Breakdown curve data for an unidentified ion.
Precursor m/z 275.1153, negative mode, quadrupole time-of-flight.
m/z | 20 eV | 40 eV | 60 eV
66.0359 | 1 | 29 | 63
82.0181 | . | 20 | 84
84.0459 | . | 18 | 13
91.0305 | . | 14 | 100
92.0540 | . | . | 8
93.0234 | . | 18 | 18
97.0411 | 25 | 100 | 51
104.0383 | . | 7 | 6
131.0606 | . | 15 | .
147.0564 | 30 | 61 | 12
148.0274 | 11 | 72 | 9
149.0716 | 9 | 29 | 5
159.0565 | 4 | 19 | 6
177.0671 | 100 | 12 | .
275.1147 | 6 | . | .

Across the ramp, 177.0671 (C9H9N2O2-) is the base peak at the low end and 91.0305 (C5H3N2-) at the high end.
{"adduct": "[M-H]-", "fragments": "177.0671 C9H9N2O2-; 159.0565 C9H7N2O-; 149.0716 C8H9N2O-; 148.0274 C7H4N2O2-; 147.0564 C8H7N2O-; 131.0606 C8H7N2-; 97.0411 C4H5N2O-; 91.0305 C5H3N2-", "formula": "C13H16N4O3", "smiles": "Cn1cc(OC2COCC2NC(=O)c2ccc[nH]2)cn1", "name": "N-[(3S,4S)-4-[(1-methyl-1H-pyrazol-4-yl)oxy]oxolan-3-yl]-1H-pyrrole-2-carboxamide"}
